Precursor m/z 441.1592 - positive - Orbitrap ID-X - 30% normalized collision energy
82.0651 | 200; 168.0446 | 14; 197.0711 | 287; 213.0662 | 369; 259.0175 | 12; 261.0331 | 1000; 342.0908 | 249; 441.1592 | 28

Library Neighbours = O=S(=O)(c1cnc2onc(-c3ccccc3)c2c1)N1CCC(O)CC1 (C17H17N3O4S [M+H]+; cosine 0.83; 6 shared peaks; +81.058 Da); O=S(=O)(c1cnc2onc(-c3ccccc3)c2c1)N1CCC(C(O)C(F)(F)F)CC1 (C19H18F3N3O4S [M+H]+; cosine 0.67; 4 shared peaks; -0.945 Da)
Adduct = [M+H]+
Formula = C22H24N4O4S
Fragments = 342.0908 C17H16N3O3S+; 261.0331 C12H9N2O3S+; 197.0711 C12H9N2O+
Smiles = O=C1CCCCN1C1CCN(S(=O)(=O)c2cnc3onc(-c4ccccc4)c3c2)CC1
